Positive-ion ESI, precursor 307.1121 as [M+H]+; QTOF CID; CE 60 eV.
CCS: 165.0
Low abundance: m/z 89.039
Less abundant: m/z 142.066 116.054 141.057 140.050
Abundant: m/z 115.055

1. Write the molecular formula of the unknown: C15H18N2O3S
2. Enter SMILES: Cc1cnc2c(S(=O)(=O)NCC3CCCO3)cccc2c1
